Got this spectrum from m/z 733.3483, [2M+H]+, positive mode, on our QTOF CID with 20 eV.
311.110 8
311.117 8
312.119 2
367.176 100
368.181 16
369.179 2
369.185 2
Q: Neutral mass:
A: 366.1692
Q: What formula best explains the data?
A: C20H22N4O3
